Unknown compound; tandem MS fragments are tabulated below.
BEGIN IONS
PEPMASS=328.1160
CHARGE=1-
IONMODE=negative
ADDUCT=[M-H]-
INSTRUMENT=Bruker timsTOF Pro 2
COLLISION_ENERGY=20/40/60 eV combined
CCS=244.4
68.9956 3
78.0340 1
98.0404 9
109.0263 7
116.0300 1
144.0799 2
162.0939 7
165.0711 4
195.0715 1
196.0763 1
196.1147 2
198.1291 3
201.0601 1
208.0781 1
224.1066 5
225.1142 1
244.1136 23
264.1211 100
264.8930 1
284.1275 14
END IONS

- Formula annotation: C16H18F3NO3
- What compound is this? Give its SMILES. O=C(c1ccc(C(C)C)cc1)N1CCC(C(=O)O)(C(F)(F)F)C1
